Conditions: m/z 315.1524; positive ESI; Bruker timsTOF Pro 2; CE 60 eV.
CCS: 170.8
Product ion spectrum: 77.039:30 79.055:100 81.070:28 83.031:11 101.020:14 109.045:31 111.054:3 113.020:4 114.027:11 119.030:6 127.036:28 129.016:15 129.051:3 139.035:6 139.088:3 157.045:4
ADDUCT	[M+H]+
NEUTRAL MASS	314.1442
PRECURSOR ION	C15H21F2N2O3+
FRAGMENTS	129.016 C6H3F2O+; 127.036 C7H5F2+; 109.045 C7H6F+; 81.070 C6H9+; 77.039 C6H5+
DIAGNOSTIC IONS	109.045 = fluorobenzyl, 77.039 = phenyl
FORMULA	C15H20F2N2O3
RDBE	6
GROUPS	alcohol; urea; benzene ring; aryl fluoride
NAME	1-[2-(2,4-difluorophenoxy)ethyl]-3-[2-(1-hydroxycyclobutyl)ethyl]urea
SMILES	C1CCC1(O)CCNC(=O)NCCOc1ccc(F)cc1F
